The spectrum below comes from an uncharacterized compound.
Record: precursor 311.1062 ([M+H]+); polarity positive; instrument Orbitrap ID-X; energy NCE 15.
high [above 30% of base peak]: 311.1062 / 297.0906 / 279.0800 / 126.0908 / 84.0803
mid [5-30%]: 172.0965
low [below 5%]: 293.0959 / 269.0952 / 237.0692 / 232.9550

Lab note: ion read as [M+H]+, so M = 311.1062 - 1.0073 = 310.0989 Da.
Candidates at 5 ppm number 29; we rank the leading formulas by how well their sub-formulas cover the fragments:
C14H18N2O4S +0.6 ppm, 37%
C12H20F2N2OS2 +1.3 ppm, 35%
C8H19N6O3PS +4.0 ppm, 35%
C12H12F2N6O2 -0.2 ppm, 31%
Coverage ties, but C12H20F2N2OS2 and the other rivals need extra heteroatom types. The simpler C14H18N2O4S is right (+0.6 ppm; RDBE 7).
Peak-by-peak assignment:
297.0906 C13H17N2O4S+, loss of CH2
279.0800 C13H15N2O3S+, loss of methanol (CH4O)
237.0692 C11H13N2O2S+, loss of C3H6O2 (methyl acetate or propionic acid)
126.0908 C7H12NO+, loss of C7H7NO3S
84.0803 C5H10N+, loss of C9H9NO4S
Which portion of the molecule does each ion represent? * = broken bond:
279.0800 *C(=O)c1csc(NC(=O)C2(C)CCN(C(C)=O)C2)c1
126.0908 *C1(C)CCN(C(C)=O)C1
84.0803 *N1CCC(*)(C)C1
Formula C14H18N2O4S - structure COC(=O)c1csc(NC(=O)C2(C)CCN(C(C)=O)C2)c1.
